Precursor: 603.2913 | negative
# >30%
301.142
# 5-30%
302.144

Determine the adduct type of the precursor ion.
[2M-H]-
Candidate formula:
C14H18N6O2
Which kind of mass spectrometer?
Bruker timsTOF Pro 2
Collision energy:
40 eV
CCS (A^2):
244.4
